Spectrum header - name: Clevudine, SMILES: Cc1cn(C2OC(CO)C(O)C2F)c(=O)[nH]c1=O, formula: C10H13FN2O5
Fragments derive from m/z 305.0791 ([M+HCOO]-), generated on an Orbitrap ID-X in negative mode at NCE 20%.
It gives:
m/z RA Ion
41.9983 128 CNO-
44.9980 1000
125.0355 144 C5H5N2O2-
148.0403 27
167.0458 111 C7H7N2O3-
191.0458 142 C9H7N2O3-
196.0610 137 C9H10NO4-
239.0667 422 C10H11N2O5-
259.0727 979 C10H12FN2O5-
